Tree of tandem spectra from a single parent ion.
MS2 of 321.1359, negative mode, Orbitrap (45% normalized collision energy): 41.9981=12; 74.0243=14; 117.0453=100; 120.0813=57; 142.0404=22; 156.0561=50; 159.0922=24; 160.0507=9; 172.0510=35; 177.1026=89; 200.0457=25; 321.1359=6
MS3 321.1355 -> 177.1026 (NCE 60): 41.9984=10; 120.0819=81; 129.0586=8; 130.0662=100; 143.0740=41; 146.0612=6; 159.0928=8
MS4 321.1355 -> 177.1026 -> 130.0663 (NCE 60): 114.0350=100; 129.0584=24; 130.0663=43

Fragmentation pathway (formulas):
C18H17N4O2- -(C8H4N2O)-> C10H13N2O- -(CH5NO)-> C9H8N-
{"adduct": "[M-H]-", "formula": "C18H18N4O2", "smiles": "Cc1cccc(C)c1NC(=O)CNC(=O)c1ccc2[nH]ncc2c1"}
